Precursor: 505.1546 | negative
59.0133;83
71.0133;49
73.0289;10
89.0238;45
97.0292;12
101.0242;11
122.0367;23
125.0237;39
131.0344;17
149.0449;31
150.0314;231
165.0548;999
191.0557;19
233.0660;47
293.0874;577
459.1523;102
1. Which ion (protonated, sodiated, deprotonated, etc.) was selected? [M+HCOO]-
2. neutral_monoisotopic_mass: 460.1581
3. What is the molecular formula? C20H28O12
4. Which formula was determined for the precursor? C21H29O14-
5. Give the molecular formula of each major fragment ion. 293.0874 C11H17O9-, 233.0660 C9H13O7-, 165.0548 C9H9O3-, 150.0314 C8H6O3-, 125.0237 C6H5O3-, 89.0238 C3H5O3-, 71.0133 C3H3O2-, 59.0133 C2H3O2-
6. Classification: Organooxygen compounds
7. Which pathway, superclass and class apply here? Polyketides > Phloroglucinols
8. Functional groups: ketone, alcohol, methoxy, glycoside, benzene ring
9. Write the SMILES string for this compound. COc1ccc(C(C)=O)c(OC2OC(COC3OCC(O)(CO)C3O)C(O)C(O)C2O)c1
10. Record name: Apiopaeonoside
11. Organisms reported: Paeonia suffruticosa
12. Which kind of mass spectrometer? Orbitrap ID-X
13. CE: stepped or merged NCE 15/20/60
